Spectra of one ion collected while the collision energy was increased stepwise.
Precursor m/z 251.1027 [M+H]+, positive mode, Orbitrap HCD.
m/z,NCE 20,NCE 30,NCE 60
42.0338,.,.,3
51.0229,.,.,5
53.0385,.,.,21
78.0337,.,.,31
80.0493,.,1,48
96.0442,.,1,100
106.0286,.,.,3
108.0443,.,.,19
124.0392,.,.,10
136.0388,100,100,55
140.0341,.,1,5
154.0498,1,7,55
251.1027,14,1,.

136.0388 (C7H6NO2+) rules the low-energy spectrum, and 96.0442 (C5H6NO+) rules the high-energy one.
{"fragments": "136.0388 C7H6NO2+; 124.0392 C6H6NO2+; 108.0443 C6H6NO+; 96.0442 C5H6NO+; 80.0493 C5H6N+; 78.0337 C5H4N+; 53.0385 C4H5+", "formula": "C12H14N2O4", "smiles": "COc1ncccc1C(=O)N1CCC(C(=O)O)C1"}
